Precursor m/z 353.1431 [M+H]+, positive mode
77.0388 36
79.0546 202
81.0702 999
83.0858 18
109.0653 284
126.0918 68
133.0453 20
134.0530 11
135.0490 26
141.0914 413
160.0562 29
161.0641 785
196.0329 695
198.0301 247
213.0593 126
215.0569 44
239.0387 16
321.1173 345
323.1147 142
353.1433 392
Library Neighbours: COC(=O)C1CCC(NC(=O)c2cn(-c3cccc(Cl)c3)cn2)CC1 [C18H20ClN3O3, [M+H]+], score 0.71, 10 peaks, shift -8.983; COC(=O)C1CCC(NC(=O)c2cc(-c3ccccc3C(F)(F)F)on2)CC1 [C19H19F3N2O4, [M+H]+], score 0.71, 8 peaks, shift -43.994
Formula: C18H22ClFN2O2
Precursor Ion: C18H23ClFN2O2+
Fragments: 321.1173 C17H19ClFN2O+; 196.0329 C10H8ClFN+; 161.0641 C10H8FN+; 141.0914 C8H13O2+; 81.0702 C6H9+
Smiles: COC1CCCC(C(=O)NCCc2c[nH]c3cc(F)c(Cl)cc23)C1
Name: N-[2-(5-chloro-6-fluoro-1H-indol-3-yl)ethyl]-3-methoxycyclohexane-1-carboxamide
Instrument: Bruker timsTOF Pro 2
Collision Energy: stepped 20/40/60 eV
Ccs: 179.2
